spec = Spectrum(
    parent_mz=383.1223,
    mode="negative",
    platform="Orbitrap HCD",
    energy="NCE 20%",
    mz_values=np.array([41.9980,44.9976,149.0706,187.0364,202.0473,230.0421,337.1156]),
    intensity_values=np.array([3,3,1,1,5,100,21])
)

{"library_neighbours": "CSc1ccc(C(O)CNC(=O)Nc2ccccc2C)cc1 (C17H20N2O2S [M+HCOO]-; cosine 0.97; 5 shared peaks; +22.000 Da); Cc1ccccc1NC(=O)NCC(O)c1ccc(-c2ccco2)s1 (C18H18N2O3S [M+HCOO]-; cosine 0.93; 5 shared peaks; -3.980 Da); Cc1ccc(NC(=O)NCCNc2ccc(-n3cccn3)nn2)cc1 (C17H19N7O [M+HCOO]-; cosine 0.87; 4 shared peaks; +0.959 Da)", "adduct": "[M+HCOO]-", "formula": "C17H17F3N2O2", "fragments": "337.1156 C17H16F3N2O2-; 41.9980 CNO-", "diagnostic_ions": "41.9980 = cyanate", "smiles": "C(=O)(NCC(O)c1ccc(C(F)(F)F)cc1)Nc1ccc(C)cc1"}
